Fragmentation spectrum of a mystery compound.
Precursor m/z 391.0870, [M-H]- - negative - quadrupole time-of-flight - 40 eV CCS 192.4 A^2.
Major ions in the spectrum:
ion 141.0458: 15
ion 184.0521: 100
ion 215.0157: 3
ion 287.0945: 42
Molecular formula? C20H16N4O3S
Annotated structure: CC(SCc1nc2ccccc2c2nc(=O)c(-c3ccccc3)nn12)C(=O)O
Substance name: 2-[({2-oxo-3-phenyl-2H-[1,2,4]triazino[2,3-c]quinazolin-6-yl}methyl)sulfanyl]propanoic acid
